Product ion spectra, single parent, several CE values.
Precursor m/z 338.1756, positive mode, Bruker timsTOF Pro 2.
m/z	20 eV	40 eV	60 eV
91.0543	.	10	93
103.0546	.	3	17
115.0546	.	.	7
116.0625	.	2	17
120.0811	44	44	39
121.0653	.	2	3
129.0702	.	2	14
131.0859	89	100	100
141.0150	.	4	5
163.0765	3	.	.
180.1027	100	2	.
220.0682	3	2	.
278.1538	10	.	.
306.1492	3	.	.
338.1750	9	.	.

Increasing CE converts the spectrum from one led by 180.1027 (C10H14NO2+) to one led by 131.0859 (C10H11+).
{"adduct": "[M+H]+", "fragments": "180.1027 C10H14NO2+; 131.0859 C10H11+; 129.0702 C10H9+; 120.0811 C8H10N+; 116.0625 C9H8+; 103.0546 C8H7+; 91.0543 C7H7+", "formula": "C21H23NO3", "smiles": "COC(=O)C(Cc1ccccc1)NC(=O)C1CCCc2ccccc21", "name": "methyl (2S)-3-phenyl-2-[(1,2,3,4-tetrahydronaphthalen-1-yl)formamido]propanoate"}
